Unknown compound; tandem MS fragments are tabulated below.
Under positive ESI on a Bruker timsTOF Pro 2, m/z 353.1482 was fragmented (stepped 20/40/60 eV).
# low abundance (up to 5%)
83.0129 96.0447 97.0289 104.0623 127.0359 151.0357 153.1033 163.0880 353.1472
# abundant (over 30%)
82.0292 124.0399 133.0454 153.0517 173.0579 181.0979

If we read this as [M+H]+, the neutral should be 353.1482 - 1.0073 = 352.1409 Da.
Formula: C18H19F3N2O2, +3.0 ppm, RDBE 9 (one of 77 candidates at 10 ppm).
Peak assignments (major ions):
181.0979 C9H13N2O2+, loss of C9H7F3
173.0579 C9H8F3+, loss of C9H12N2O2
127.0359 C7H5F2+, loss of C11H15FN2O2
124.0399 C6H6NO2+, loss of C12H14F3N
82.0292 C4H4NO+, loss of C14H16F3NO
Fragment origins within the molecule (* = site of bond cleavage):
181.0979 *N(C(=O)c1c(C)noc1C)C1CC1
173.0579 *C(C)c1cccc(C(F)(F)F)c1
124.0399 *C(=O)c1c(C)noc1C
Structure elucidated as Cc1noc(C)c1C(=O)N(C1CC1)C(C)c1cccc(C(F)(F)F)c1; its formula is C18H19F3N2O2.
